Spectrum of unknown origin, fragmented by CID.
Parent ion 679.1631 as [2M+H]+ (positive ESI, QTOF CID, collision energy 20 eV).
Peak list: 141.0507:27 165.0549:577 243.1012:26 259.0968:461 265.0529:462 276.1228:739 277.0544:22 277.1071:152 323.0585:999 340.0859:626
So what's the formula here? C15H17NO6S. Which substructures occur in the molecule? carboxylic acid; sulfonamide; benzene ring; furan. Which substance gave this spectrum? 2-{3-[(2,5-dimethylfuran-3-sulfonamido)methyl]phenoxy}acetic acid. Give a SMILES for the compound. Cc1cc(S(=O)(=O)NCc2cccc(OCC(=O)O)c2)c(C)o1.
